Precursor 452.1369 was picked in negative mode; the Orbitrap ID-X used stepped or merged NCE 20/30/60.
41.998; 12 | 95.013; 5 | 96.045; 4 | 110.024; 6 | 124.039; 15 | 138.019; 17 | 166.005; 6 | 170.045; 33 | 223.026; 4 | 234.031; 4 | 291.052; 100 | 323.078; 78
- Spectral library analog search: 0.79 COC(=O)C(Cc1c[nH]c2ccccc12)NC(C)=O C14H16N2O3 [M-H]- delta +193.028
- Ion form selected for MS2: [M-H]-
- Formulas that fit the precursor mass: C14H30ClFN3O8P (-0.3 ppm), C25H19N5O4 (+1.0 ppm), C24H24ClN3O4 (-3.0 ppm); 124 CHNOPSFCl formulas within 5 ppm
- Molecular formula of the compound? C24H24ClN3O4
- Annotate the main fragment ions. 323.078 C15H16ClN2O4-, 291.052 C14H12ClN2O3-, 170.045 C7H8NO4-, 166.005 C8H5ClNO-, 124.039 C6H6NO2-, 110.024 C5H4NO2-, 95.013 C5H3O2-, 41.998 CNO-
- Structural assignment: COC(=O)C(Cc1c[nH]c2ccccc12)NC(=O)C1CC(=O)N(Cc2ccc(Cl)cc2)C1
